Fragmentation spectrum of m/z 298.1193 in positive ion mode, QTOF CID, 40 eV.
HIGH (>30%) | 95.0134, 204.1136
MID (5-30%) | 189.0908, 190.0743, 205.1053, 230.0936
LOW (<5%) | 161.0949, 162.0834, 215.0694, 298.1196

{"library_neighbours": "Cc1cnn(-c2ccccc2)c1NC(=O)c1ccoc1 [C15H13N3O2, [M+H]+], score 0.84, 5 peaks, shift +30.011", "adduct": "[M+H]+", "neutral_mass": "297.1113", "formula": "C16H15N3O3", "fragments": "230.0936 C12H12N3O2+, 204.1136 C11H14N3O+, 95.0134 C5H3O2+", "smiles": "COc1cccc(-c2cc(NC(=O)c3ccoc3)n(C)n2)c1", "name": "N-[3-(3-methoxyphenyl)-1-methyl-1H-pyrazol-5-yl]furan-3-carboxamide"}
